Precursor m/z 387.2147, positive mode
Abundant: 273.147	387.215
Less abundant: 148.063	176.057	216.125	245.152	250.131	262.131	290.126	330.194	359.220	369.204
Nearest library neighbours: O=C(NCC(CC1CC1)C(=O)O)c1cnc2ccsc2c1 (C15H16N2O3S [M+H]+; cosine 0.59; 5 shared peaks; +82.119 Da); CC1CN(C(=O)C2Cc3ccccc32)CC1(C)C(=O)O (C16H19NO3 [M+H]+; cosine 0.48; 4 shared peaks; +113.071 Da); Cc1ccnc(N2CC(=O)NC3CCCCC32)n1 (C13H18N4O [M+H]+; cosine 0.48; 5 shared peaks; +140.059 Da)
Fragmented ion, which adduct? [M+H]+
Deduce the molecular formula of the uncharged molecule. C19H26N6O3
Note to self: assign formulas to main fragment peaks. 359.220 C18H27N6O2+; 330.194 C17H24N5O2+; 290.126 C13H16N5O3+; 273.147 C13H17N6O+; 262.131 C12H16N5O2+; 245.152 C12H17N6+; 216.125 C11H14N5+; 148.063 C6H6N5+
Which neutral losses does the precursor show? CO (carbon monoxide) to 359.220
Rings/DBs: 10
Which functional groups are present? lactam, alcohol, piperazine, imidazole, pyrimidine
Structure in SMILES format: O=C1CN(c2ncnc3c2ncn3C2CC(CO)(CO)C2)C2CCCCC2N1
What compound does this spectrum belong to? 4-{9-[3,3-bis(hydroxymethyl)cyclobutyl]-9H-purin-6-yl}-decahydroquinoxalin-2-one
Which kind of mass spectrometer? Bruker timsTOF Pro 2
Which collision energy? 40 eV
Collision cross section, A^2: 199.8
